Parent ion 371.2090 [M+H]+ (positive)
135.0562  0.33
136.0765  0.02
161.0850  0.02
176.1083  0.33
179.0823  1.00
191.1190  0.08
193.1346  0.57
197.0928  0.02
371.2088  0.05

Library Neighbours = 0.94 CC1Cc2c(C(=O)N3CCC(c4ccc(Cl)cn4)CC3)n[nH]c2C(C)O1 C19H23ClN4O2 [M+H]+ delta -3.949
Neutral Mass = 370.2005
Candidate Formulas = C20H26N4O3 (+3.3 ppm), C20H26F4N2 (-4.0 ppm), C10H24F2N10O3 (+4.4 ppm), C12H25F3N8O2 (-9.5 ppm); 54 CHNOPSFCl formulas within 10 ppm
Formula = C20H26N4O3
Smiles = COc1ccc(C2CCN(C(=O)c3n[nH]c4c3CC(C)OC4C)CC2)nc1
Instrument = Bruker timsTOF Pro 2
Collision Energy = 40 eV
Ccs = 190.9
